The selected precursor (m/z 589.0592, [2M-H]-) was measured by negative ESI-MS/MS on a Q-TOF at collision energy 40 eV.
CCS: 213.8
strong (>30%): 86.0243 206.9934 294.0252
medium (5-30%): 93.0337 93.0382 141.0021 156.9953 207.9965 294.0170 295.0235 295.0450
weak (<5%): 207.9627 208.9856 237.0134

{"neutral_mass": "295.0326", "precursor_ion": "C20H21F4N2O10S2-", "fragments": "206.9934 C7H5F2O3S-, 93.0337 C6H5O-, 86.0243 C3H4NO2-", "formula": "C10H11F2NO5S", "rdbe": "5", "groups": "carboxylic acid; sulfonamide; benzene ring", "smiles": "CN(CC(=O)O)S(=O)(=O)c1ccccc1OC(F)F"}
